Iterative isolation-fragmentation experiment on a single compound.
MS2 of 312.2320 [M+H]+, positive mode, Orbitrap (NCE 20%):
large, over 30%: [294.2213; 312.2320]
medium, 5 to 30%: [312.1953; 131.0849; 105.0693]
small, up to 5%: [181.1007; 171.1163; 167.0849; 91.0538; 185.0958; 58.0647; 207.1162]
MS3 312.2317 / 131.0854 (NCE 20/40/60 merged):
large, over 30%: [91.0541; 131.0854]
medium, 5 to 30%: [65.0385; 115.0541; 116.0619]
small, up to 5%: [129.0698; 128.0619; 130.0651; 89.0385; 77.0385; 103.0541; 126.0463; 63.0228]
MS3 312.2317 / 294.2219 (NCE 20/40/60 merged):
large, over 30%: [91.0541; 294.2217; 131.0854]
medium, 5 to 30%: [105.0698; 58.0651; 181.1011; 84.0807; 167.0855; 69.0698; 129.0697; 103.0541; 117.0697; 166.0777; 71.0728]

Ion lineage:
C21H30NO+, minus C11H19NO gives C10H11+
C21H30NO+, minus H2O gives C21H28N+
{"formula": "C21H29NO", "smiles": "CN(C)CCCC(C)(O)C(Cc1ccccc1)c1ccccc1"}
